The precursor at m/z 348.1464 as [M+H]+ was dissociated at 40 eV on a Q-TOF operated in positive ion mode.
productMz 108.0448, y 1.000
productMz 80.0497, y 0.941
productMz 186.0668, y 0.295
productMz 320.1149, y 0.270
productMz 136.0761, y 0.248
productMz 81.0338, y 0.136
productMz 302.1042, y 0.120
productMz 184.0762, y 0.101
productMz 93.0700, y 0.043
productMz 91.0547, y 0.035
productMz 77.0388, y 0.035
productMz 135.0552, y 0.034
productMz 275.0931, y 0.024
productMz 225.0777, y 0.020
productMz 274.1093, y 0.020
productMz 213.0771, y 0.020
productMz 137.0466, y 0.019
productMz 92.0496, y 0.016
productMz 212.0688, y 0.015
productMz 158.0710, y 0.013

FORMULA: C19H17N5O2
NEUTRAL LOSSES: C2H4 (ethylene) to 320.1149; C2H6O (ethanol) to 302.1042
GROUPS: benzene ring; pyridine; pyrazole; pyrimidine
SMILES: c1cccc(-n2ncc3c(=O)n(Cc4cccc(OCC)n4)cnc32)c1
